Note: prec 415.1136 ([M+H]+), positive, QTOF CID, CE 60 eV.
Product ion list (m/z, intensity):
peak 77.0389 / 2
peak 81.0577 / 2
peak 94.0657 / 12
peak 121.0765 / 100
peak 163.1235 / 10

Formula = C20H23BrN4O
Smiles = CC(C)n1cc2c(n1)C(NC(=O)Cc1c[nH]c3cc(Br)ccc13)CCC2
